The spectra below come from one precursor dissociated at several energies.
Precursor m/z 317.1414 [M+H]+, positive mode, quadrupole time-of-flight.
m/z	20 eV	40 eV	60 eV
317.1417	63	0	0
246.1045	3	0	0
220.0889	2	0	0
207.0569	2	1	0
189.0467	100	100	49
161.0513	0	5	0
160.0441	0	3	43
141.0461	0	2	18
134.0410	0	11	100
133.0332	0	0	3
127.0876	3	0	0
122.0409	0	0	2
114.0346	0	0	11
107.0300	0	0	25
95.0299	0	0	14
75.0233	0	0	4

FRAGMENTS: 189.0467 C10H6FN2O+, 160.0441 C9H5FN2+, 95.0299 C6H4F+
FORMULA: C16H17FN4O2
SMILES: CN1CCC(N(C)C(=O)c2ccn(-c3ccc(F)cc3)n2)C1=O
